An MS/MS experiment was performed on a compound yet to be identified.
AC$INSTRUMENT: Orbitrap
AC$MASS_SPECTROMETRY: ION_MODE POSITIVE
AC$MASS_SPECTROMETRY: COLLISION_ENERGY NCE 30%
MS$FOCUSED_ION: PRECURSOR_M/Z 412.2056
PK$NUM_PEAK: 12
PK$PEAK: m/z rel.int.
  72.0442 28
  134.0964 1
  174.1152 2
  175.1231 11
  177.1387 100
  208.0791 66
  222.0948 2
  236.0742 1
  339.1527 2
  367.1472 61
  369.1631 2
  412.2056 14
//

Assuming [M+H]+, subtracting the adduct gives 412.2056 - 1.0073 = 411.1983 Da for the neutral.
Candidates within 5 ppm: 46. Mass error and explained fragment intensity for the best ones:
C14H31FN7O2PS +0.4 ppm, 100%
C23H29N3O2S +0.7 ppm, 100%
C15H25N9O5 +1.1 ppm, 100%
C13H27F2N9O2S +1.6 ppm, 100%
C18H29F4N3OS +3.8 ppm, 98%
Both C23H29N3O2S and C15H25N9O5 account for the product ions equally. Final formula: C23H29N3O2S (+0.7 ppm, RDBE 11).
Annotated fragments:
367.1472 C21H23N2O2S+, loss of dimethylamine or ethylamine (C2H7N)
208.0791 C11H14NOS+, loss of C12H16N2O
177.1387 C11H17N2+, loss of C12H13NO2S
175.1231 C11H15N2+, loss of C12H15NO2S
72.0442 C3H6NO+, loss of C20H24N2OS
Assign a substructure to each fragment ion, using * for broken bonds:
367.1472 *C(=O)c1cc2c(s1)CCC(C(=O)N1CCN(c3cccc(C)c3)CC1)C2
208.0791 *C1CCc2sc(C(=O)N(C)C)cc2C1
177.1387 *N1CCN(c2cccc(C)c2)CC1
175.1231 *N1CCN(c2cccc(C)c2)CC1
Here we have N,N-DIMETHYL-5-[4-(3-METHYLPHENYL)PIPERAZINE-1-CARBONYL]-4,5,6,7-TETRAHYDRO-1-BENZOTHIOPHENE-2-CARBOXAMIDE, C23H29N3O2S, whose SMILES is Cc1cccc(N2CCN(C(=O)C3CCc4sc(C(=O)N(C)C)cc4C3)CC2)c1.
